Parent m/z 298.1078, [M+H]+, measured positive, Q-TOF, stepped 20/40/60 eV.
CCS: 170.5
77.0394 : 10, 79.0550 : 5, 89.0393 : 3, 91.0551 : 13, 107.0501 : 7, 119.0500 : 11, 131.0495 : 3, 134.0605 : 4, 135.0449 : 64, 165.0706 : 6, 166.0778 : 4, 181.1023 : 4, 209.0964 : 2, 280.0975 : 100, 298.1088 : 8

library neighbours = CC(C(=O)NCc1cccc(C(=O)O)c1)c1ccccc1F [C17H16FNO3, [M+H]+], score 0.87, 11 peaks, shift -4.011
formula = C17H15NO4
fragments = 280.0975 C17H14NO3+; 135.0449 C8H7O2+; 91.0551 C7H7+
smiles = O=C(O)c1cccc(CNC(=O)C2COc3ccccc32)c1
